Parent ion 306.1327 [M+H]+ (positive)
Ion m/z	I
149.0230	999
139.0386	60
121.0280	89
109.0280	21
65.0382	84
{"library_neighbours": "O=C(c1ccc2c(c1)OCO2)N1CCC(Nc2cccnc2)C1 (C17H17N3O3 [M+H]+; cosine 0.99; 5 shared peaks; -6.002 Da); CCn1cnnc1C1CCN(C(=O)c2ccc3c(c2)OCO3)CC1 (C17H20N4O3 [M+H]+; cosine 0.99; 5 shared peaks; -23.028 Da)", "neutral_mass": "305.1263", "candidate_formulas": "C10H20N5O4P (+0.4 ppm), C16H19NO5 (-2.9 ppm), C12H15F4N5 (-3.1 ppm); 12 CHNOPSFCl formulas within 5 ppm", "formula": "C16H19NO5", "fragments": "149.0230 C8H5O3+, 139.0386 C7H7O3+, 121.0280 C7H5O2+, 65.0382 C5H5+", "smiles": "c12cc(C(=O)N3CCC(C(=O)OCC)CC3)ccc1OCO2", "instrument": "Orbitrap ID-X", "collision_energy": "NCE 60%"}
